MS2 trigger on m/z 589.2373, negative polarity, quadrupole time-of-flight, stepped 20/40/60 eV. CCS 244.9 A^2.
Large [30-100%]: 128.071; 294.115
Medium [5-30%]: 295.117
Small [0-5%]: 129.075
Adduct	[2M-H]-
Neutral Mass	295.1220
Formula	C15H18FNO4
Fragments	294.115 C15H17FNO4-, 128.071 C6H10NO2-
Smiles	COc1ccc(CC(=O)N2CCCC(C(=O)O)C2)cc1F
